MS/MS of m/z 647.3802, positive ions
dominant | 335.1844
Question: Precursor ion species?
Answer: [2M+Na]+
Question: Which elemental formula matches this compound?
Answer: C18H24N4O
Question: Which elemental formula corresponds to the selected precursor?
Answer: C36H48N8NaO2+
Question: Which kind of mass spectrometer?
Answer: Bruker timsTOF Pro 2
Question: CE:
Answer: 20 eV
Question: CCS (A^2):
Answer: 263.4
